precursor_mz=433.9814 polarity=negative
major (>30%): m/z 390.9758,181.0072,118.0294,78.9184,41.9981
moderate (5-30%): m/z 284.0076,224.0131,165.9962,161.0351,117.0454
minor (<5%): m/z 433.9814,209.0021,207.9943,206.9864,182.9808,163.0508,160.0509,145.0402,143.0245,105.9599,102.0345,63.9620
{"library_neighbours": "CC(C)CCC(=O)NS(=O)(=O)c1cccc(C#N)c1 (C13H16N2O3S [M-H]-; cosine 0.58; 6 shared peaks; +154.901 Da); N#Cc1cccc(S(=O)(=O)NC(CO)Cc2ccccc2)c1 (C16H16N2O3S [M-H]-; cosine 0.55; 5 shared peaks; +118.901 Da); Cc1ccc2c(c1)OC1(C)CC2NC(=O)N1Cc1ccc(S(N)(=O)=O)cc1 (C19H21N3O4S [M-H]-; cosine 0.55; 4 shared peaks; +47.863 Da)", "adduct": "[M-H]-", "formula": "C17H14BrN3O4S", "precursor_ion": "C17H13BrN3O4S-", "groups": "amide; sulfonamide; benzene ring; aryl bromide", "smiles": "Cc1cc(Br)ccc1CC(=O)NS(=O)(=O)c1cccc(-c2nnco2)c1", "instrument": "Orbitrap ID-X", "collision_energy": "NCE 45%"}
